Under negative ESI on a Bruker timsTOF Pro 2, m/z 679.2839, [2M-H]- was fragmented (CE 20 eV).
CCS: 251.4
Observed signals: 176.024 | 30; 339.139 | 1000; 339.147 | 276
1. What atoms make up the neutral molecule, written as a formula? C17H17FN6O
